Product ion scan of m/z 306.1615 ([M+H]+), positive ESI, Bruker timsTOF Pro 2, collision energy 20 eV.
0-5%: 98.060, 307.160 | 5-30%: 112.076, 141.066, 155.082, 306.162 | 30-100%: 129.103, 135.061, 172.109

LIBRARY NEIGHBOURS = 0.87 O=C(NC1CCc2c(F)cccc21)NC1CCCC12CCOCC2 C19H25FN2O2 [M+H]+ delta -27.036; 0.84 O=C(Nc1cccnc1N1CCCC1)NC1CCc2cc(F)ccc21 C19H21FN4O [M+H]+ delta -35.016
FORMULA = C16H20FN3O2
FRAGMENTS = 172.109 C7H14N3O2+, 155.082 C7H11N2O2+, 141.066 C6H9N2O2+, 135.061 C9H8F+, 129.103 C6H13N2O+, 112.076 C6H10NO+, 98.060 C5H8NO+
SMILES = CN1CC(NC(=O)NC2CCc3ccc(F)cc32)CCC1=O
